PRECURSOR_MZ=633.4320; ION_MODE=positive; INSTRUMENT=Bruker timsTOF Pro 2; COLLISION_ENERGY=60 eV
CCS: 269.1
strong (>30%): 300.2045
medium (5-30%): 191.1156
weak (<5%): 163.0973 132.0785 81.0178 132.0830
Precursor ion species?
[2M+Na]+
Suggest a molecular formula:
C16H27N5O
Label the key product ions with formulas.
163.0973 C8H11N4+
Structure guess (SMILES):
O=C(Cn1nnnc1C1CCCCC1)NCC1CCCCC1
